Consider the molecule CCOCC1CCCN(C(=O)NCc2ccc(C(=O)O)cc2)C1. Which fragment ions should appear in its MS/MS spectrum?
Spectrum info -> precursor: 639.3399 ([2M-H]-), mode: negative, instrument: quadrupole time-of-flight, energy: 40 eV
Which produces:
**dominant [above 30% of base peak]** 319.1674 [C17H23N2O4-]
**intermediate [5-30%]** 104.0524 [C7H6N-] / 132.0453 [C8H6NO-] / 176.0365 [C9H6NO3-]
**minor [below 5%]** 114.0901
